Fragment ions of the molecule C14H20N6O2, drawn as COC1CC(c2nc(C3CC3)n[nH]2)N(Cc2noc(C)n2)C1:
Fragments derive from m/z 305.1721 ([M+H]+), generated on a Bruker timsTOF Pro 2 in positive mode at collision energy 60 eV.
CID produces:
moderate (5 to 30%): [82.053, 120.056, 160.088]
major (over 30%): [78.035, 80.050, 95.061, 122.072, 136.088]
CCS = 172.1
